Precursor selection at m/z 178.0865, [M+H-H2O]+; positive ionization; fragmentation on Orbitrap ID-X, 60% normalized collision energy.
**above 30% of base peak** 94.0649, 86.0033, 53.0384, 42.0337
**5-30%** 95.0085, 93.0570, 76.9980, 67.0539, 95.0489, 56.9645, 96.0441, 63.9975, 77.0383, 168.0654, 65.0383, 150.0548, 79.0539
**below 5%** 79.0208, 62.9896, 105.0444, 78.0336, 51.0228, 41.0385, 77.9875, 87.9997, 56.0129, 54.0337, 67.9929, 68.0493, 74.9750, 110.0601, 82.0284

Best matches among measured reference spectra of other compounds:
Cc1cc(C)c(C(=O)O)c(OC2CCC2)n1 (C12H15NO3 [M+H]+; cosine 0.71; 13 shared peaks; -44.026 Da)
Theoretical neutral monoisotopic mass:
195.0895
Which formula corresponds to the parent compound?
C10H13NO3
Enter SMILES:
CCn1c(C)cc(C)c(C(=O)O)c1=O
